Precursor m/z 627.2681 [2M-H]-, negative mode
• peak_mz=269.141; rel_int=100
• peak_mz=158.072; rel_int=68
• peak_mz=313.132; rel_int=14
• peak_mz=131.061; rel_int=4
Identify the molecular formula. C16H18N4O3
Assign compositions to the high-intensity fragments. 313.132 C16H17N4O3-; 269.141 C15H17N4O-; 158.072 C9H8N3-
In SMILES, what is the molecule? Cc1cc(-n2cncn2)ccc1C(=O)N1CCCC(C(=O)O)C1
Annotated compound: 1-[2-methyl-4-(1H-1,2,4-triazol-1-yl)benzoyl]piperidine-3-carboxylic acid
Instrument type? Bruker timsTOF Pro 2
Which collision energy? 60 eV
Collision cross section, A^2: 227.5
